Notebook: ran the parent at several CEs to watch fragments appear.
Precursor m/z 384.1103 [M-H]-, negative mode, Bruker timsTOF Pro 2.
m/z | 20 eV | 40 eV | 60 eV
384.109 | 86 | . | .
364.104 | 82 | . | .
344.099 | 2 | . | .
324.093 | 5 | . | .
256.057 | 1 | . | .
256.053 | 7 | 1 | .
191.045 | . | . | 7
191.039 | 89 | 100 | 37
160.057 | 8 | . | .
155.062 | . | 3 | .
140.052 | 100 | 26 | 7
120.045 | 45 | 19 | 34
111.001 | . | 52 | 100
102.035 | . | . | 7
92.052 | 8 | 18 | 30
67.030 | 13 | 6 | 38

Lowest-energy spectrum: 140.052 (C7H7FNO-) on top. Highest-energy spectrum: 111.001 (C6H4Cl-) on top.
Note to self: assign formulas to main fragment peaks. 364.104 C18H17ClF2N3O-; 140.052 C7H7FNO-; 111.001 C6H4Cl-; 67.030 C3H3N2-. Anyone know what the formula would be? C18H19ClF3N3O. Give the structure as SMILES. c1cc(Cl)ccc1C(CNC(=O)C1CCCC1C(F)(F)F)n1ccnc1.
